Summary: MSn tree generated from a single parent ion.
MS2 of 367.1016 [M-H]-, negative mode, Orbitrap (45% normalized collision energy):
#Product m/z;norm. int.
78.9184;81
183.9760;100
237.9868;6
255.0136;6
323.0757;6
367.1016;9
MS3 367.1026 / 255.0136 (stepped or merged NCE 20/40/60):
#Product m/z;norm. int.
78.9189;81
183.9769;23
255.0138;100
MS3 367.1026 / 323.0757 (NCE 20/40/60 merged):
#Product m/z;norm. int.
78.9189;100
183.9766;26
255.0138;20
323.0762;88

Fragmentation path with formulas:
C17H24BrN2O2-, minus C7H12O gives C10H12BrN2O-
C17H24BrN2O2-, minus C2H4O gives C15H20BrN2O-
formula	C17H25BrN2O2
smiles	Cc1cc(NC(=O)C(C)N2CCCC(C(C)O)C2)ccc1Br
